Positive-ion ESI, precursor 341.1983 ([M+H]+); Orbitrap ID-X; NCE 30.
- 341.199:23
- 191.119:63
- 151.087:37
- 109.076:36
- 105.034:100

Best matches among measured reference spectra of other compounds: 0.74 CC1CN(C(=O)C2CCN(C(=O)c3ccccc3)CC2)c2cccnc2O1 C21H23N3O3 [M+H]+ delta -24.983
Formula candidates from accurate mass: C16H33FO2S2 (+1.2 ppm), C19H24N4O2 (+3.2 ppm), C15H29FO7 (+3.8 ppm); 18 CHNOPSFCl formulas within 5 ppm
Give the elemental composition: C19H24N4O2
Can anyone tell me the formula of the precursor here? C19H25N4O2+
DBE: 10
What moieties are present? amide; benzene ring; piperazine; pyrazole
Inferred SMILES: Cc1c(CCC(=O)N2CCN(C(=O)c3ccccc3)CC2)cnn1C
